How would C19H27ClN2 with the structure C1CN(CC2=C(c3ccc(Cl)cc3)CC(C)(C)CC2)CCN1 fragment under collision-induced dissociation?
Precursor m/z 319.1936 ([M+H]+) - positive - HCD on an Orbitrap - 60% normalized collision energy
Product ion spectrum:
# m/z (Th)|Abund
41.0384|11
55.0540|10
69.0695|100
83.0851|3
87.0913|10
95.0852|3
125.0149|8
128.0617|12
139.0306|4
141.0696|5
142.0774|36
151.0306|6
155.0600|3
156.0930|3
163.0306|78
165.0464|3
169.0758|4
177.0463|76
191.0621|4
